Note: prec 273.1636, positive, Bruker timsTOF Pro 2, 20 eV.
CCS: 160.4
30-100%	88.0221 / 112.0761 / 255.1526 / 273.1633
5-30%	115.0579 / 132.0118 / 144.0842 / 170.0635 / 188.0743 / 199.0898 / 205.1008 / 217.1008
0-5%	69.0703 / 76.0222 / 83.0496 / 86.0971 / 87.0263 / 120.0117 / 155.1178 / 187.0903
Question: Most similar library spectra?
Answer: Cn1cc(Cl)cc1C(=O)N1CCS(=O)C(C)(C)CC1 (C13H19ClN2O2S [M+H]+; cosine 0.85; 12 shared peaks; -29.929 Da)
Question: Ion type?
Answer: [M+H]+
Question: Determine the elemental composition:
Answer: C13H24N2O2S
Question: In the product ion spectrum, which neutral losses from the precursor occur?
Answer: H2O (water) to 255.1526
Question: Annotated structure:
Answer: CC1CCN(C(=O)N2CCS(=O)C(C)(C)CC2)C1
